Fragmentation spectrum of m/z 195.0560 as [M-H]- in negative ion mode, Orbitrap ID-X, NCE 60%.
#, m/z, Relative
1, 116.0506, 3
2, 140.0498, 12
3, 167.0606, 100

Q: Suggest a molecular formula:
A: C12H8N2O
Q: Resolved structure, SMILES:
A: O=Cc1nccc2c1[nH]c1ccccc12
Q: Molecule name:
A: 9H-pyrido[3,4-b]indole-1-carbaldehyde
Q: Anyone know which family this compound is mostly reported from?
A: Simaroubaceae
